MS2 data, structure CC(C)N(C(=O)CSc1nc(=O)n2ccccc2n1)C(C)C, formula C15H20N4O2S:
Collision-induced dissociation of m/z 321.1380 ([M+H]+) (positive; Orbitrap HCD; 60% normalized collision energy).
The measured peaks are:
56.0128[1000]|192.0226[768] [C8H6N3OS+]|132.0555[364]|96.0441[350] [C5H6NO+]|85.9692[179]|120.0554[164] [C6H6N3+]|146.0347[136] [C7H4N3O+]|58.0648[98] [C3H8N+]
